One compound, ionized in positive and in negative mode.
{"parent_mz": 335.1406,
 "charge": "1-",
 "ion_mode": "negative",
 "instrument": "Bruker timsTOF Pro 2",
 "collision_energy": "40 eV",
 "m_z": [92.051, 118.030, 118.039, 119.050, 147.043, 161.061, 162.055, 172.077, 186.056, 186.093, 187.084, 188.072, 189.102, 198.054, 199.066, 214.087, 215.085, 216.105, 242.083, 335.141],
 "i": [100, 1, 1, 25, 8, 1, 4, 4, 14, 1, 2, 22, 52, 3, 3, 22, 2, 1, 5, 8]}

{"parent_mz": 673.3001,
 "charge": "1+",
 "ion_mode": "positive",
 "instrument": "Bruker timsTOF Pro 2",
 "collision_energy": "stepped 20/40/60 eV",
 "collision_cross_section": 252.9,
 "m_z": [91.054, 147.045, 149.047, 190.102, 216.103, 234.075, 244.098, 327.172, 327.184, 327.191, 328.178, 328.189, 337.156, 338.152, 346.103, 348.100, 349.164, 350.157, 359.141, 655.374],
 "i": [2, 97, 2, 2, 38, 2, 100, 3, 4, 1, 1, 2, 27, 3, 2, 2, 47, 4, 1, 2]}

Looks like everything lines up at 336.1479 from 335.1406 as [M-H]-; 336.1464 from 673.3001 as [2M+H]+ neutral.
{"formula": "C20H20N2O3", "fragments": "from the [2M+H]+ precursor, 337.156 C20H21N2O3+; 244.098 C14H14NO3+; 216.103 C13H14NO2+; 147.045 C9H7O2+", "smiles": "O=C(Nc1ccccc1)C1CCCN1C(=O)c1ccc2c(c1)CCO2"}
